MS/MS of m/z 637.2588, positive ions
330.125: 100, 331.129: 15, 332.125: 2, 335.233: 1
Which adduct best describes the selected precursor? [2M+Na]+. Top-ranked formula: C15H21N3O2S. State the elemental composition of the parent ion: C30H42N6NaO4S2+. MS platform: Bruker timsTOF Pro 2. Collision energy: 20 eV. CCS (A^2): 239.9.
